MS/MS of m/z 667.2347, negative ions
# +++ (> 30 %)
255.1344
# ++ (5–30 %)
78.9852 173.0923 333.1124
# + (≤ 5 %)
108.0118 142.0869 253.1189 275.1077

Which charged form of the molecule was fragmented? [2M-H]-
Elemental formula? C13H22N2O6S
What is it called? 2-(N-{[4-(2-cyclopropylacetyl)morpholin-2-yl]methyl}methanesulfonamido)acetic acid
Give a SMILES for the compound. O=S(C)(=O)N(CC(=O)O)CC1CN(C(=O)CC2CC2)CCO1
Instrument: Bruker timsTOF Pro 2
Energy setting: 60 eV
CCS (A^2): 246.8
